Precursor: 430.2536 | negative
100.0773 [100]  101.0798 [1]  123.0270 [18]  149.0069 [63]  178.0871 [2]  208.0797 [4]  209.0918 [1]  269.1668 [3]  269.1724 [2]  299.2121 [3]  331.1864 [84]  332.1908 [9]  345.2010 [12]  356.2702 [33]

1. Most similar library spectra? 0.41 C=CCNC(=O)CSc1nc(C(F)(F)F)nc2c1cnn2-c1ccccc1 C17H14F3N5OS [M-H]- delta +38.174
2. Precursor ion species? [M-H]-
3. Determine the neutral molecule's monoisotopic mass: 431.2606
4. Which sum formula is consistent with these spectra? C24H37N3O2S
5. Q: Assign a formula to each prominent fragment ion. 331.1864 C19H27N2OS-, 149.0069 C8H5OS-, 100.0773 C5H10NO-
6. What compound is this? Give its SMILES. CC(C)NC(=O)CSc1ccccc1C(=O)NCC1(N2CCCCC2)CCCCC1
7. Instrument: Bruker timsTOF Pro 2
8. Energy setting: 40 eV
9. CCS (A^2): 209.4
